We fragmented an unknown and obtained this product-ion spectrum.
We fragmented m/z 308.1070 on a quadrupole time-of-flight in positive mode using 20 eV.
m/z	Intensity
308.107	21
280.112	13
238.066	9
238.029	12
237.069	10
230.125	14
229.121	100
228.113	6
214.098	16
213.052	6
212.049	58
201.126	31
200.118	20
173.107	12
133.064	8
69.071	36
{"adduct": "[M+H]+", "formula": "C14H17N3O3S", "smiles": "CC(c1nc(-c2cccc(NS(C)(=O)=O)c2)no1)C1CC1"}
